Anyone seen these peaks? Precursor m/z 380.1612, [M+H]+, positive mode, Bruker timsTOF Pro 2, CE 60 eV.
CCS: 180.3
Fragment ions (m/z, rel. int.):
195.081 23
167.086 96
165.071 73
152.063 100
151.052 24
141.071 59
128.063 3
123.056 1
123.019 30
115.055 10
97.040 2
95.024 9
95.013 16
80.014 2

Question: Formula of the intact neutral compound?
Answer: C21H21N3O4
Question: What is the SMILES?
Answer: CCn1nc(C(=O)NCC(Cc2ccc3ccccc3c2)C(=O)O)ccc1=O
